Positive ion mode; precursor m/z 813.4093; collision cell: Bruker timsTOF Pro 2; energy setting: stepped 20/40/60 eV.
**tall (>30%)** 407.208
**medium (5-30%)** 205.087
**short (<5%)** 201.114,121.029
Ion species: [2M+H]+. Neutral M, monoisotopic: 406.2005. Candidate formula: C23H26N4O3. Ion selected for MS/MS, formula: C46H53N8O6+. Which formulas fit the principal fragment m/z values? 407.208 C23H27N4O3+, 205.087 C12H13O3+. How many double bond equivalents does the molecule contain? 13. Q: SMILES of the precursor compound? O=C(c1cccc(OCC2CCCO2)c1)N1CCC(c2nnc3ccccn23)CC1.
